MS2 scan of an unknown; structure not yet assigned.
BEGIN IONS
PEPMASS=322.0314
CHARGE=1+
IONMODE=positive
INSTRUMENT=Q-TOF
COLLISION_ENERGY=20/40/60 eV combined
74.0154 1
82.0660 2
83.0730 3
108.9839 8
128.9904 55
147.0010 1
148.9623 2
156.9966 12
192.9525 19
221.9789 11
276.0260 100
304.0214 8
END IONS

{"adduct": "[M+H]+", "formula": "C12H13ClFNO4S", "groups": "carboxylic acid, sulfonamide, benzene ring, piperidine, aryl fluoride, aryl chloride", "smiles": "O=C(O)C1CCCN(S(=O)(=O)c2cc(F)cc(Cl)c2)C1", "name": "(3S)-1-(3-chloro-5-fluorobenzenesulfonyl)piperidine-3-carboxylic acid"}
